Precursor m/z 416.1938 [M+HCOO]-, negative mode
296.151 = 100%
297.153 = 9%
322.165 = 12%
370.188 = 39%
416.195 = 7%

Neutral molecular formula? C19H25N5O3
Precursor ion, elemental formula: C20H26N5O5-
Substructures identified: alcohol, benzene ring, imidazole, pyrimidine
Molecular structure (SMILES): CC(C)Oc1cccc(CN(C)c2ncnc3c2ncn3C(CO)CO)c1
Which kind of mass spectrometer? Bruker timsTOF Pro 2
Which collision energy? 20 eV
CCS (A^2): 200.6
